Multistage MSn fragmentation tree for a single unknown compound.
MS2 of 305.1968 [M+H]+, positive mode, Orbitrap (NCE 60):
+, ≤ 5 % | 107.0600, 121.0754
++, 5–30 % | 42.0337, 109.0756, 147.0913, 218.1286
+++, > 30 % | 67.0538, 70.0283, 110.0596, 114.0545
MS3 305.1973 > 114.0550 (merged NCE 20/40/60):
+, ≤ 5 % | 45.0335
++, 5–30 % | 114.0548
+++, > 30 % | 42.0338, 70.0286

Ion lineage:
C16H25N4O2+ -(C11H17N3)-> C5H8NO2+
1. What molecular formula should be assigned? C16H24N4O2
2. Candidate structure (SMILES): CN(c1ccccn1)C1CCN(C(=O)N2CCOCC2)CC1
